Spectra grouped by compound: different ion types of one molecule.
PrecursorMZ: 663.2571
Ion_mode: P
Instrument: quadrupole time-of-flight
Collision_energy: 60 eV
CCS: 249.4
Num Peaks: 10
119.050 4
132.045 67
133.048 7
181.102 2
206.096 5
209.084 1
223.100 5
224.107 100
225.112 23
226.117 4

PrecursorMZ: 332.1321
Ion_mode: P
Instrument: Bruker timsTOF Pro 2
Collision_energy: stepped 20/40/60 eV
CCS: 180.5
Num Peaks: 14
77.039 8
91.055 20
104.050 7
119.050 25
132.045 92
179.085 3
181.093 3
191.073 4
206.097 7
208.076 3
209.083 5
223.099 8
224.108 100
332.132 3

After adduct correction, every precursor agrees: 331.1249 from 663.2571 as [2M+H]+, 331.1248 from 332.1321 as [M+H]+.
formula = C18H21NO3S
fragments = from the [2M+H]+ precursor, 224.107 C15H14NO+, 206.096 C15H12N+, 132.045 C8H6NO+, 119.050 C8H7O+
smiles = COCCS(=O)Cc1cccc(NC(=O)c2cccc(C)c2)c1
name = N-{3-[(2-methoxyethanesulfinyl)methyl]phenyl}-3-methylbenzamide
